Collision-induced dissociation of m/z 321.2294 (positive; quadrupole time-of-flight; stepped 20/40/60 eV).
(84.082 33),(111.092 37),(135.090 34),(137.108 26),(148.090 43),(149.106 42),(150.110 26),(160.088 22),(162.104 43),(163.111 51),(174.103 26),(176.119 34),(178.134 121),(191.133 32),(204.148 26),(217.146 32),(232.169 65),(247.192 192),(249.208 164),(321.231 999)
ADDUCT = [M+H]+
CANDIDATE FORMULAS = C10H28N10S (+0.7 ppm), C17H28N4O2 (+2.8 ppm), C17H36OS2 (+4.3 ppm); 12 CHNOPSFCl formulas within 10 ppm
FORMULA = C17H28N4O2
FRAGMENTS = 249.208 C14H25N4+; 247.192 C14H23N4+; 178.134 C10H16N3+; 162.104 C9H12N3+; 148.090 C8H10N3+
SMILES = CCOC(=O)c1nc(N2CCN(CC)CC2)cc(C(C)(C)C)n1
